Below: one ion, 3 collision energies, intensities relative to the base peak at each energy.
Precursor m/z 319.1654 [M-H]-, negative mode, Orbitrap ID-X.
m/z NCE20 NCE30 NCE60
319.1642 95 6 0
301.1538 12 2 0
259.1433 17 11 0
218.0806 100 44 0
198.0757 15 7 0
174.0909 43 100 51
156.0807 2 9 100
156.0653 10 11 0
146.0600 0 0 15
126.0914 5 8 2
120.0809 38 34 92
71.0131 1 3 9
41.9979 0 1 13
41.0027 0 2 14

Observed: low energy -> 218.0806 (C12H12NO3-) base peak; high energy -> 156.0807 (C11H10N-) base peak.
- Exercise: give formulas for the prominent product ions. 301.1538 C17H21N2O3-; 259.1433 C15H19N2O2-; 218.0806 C12H12NO3-; 198.0757 C9H12NO4-; 174.0909 C11H12NO-; 156.0807 C11H10N-; 156.0653 C7H10NO3-; 146.0600 C9H8NO-
- Provide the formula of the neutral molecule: C17H24N2O4
- Structure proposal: CCc1ccccc1NC(=O)CC(NCC1CCCO1)C(=O)O
- Name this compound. 4-(2-ethylanilino)-4-oxo-2-(oxolan-2-ylmethylamino)butanoic acid
